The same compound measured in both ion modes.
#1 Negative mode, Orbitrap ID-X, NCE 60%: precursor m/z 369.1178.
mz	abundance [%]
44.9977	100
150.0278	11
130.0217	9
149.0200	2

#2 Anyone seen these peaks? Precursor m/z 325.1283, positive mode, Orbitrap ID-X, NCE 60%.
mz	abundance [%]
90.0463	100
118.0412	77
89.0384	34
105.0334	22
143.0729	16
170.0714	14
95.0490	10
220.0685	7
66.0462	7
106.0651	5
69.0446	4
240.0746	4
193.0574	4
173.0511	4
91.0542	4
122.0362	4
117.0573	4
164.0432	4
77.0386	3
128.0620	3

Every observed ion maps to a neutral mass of 324.1196 from 369.1178 as [M+HCOO]-; 324.1210 from 325.1283 as [M+H]+.
Based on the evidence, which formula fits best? C15H15F3N4O
Interpreted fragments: from the [M+HCOO]- precursor, 150.0278 C4H3F3N3-; 130.0217 C4H2F2N3-
Annotated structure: Nc1cn(Cc2ccc(C(=O)NC3CC3)cc2)nc1C(F)(F)F
